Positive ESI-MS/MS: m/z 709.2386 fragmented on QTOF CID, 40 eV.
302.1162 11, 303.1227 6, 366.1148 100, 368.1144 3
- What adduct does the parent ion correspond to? [2M+Na]+
- Elemental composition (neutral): C19H21NO3S
- Proposed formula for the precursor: C38H42N2NaO6S2+
- Top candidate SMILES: Cc1c(C(=O)N(C)C(C)CS(C)=O)oc2c1ccc1ccccc12
